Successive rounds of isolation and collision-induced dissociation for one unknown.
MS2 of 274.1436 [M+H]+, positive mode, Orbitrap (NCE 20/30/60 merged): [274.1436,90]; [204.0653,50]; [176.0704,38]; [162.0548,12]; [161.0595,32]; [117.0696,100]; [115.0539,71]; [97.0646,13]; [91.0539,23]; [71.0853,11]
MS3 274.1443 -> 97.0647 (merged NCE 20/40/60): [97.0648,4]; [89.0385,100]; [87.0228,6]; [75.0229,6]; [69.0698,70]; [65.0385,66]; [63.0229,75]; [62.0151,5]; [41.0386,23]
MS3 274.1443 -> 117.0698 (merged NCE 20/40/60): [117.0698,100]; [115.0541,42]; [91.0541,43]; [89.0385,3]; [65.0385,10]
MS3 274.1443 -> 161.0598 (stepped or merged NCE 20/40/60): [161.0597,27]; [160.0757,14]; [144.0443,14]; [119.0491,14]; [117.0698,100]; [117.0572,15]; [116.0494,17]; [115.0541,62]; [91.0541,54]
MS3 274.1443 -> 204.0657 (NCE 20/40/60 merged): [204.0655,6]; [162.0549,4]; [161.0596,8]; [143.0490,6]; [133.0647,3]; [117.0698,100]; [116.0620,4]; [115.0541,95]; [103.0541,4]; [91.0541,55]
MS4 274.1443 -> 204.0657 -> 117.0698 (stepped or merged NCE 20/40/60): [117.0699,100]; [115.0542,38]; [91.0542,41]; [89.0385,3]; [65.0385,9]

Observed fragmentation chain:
C16H20NO3+ -(C10H11NO2)-> C6H9O+
C16H20NO3+ -(C7H11NO3)-> C9H9+
C16H20NO3+ -(C6H11NO)-> C10H9O2+
C16H20NO3+ -(C5H10)-> C11H10NO3+ -(C2HNO3)-> C9H9+
Formula: C16H19NO3
Smiles: CCC1(C(=O)N2CCc3c(cccc3C(=O)O)C2)CC1
